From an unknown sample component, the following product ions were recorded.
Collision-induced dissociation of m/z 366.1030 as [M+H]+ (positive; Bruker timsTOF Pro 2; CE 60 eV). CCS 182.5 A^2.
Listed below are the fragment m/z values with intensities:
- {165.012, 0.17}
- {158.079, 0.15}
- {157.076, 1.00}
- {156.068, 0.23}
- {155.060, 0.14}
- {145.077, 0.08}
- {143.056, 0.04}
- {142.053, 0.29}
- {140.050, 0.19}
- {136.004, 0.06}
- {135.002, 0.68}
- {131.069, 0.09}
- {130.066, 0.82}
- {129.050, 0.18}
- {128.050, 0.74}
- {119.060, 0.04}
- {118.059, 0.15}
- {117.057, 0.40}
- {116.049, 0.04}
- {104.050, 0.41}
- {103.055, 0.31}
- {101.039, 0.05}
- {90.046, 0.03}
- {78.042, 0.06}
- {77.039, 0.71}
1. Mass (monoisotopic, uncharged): 365.0946
2. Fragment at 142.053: C9H6N2+
3. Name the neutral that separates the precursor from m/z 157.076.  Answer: C8H7N3O2S
4. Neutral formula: C18H15N5O2S
5. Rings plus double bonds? 14
6. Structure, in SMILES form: O=C(Cn1cnc2sccc2c1=O)NCc1cnn(-c2ccccc2)c1
7. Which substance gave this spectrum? 2-{4-oxo-3H,4H-thieno[2,3-d]pyrimidin-3-yl}-N-[(1-phenyl-1H-pyrazol-4-yl)methyl]acetamide
